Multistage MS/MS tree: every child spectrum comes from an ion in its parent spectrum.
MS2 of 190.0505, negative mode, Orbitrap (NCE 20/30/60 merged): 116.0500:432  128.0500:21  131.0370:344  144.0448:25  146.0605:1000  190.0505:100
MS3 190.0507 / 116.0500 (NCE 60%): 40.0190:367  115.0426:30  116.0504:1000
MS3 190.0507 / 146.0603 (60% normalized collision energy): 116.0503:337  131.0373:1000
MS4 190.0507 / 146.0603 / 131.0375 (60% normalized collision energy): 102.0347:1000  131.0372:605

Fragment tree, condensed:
C10H8NO3-, minus C2H2O3 gives C8H6N-
C10H8NO3-, minus CO2 gives C9H8NO-, minus CH3 gives C8H5NO-
Note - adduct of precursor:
[M-H]-
Molecular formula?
C10H9NO3
Structure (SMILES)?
O=C(O)CN1C(=O)Cc2ccccc21
